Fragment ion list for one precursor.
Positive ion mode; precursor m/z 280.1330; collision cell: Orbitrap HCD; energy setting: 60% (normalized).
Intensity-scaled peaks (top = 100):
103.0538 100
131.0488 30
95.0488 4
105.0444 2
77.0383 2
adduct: [M+H-H2O]+
formula: C18H19NO3
smiles: COc1ccc(C(O)CNC(=O)C=Cc2ccccc2)cc1
name: (-)-aegeline
main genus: Aegle
